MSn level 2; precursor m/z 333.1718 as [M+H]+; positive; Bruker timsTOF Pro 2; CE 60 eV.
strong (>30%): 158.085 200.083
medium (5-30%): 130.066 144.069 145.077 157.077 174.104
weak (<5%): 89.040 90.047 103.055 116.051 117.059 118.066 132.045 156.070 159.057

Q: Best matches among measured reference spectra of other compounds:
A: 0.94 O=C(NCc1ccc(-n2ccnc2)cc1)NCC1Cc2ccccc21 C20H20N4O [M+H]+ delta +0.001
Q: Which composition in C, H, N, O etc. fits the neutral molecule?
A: C20H20N4O
Q: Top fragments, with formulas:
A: 200.083 C11H10N3O+; 158.085 C10H10N2+; 130.066 C9H8N+
Q: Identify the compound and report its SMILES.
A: O=C(NCc1ccc(-n2ccnc2)cc1)NC1Cc2ccccc2C1
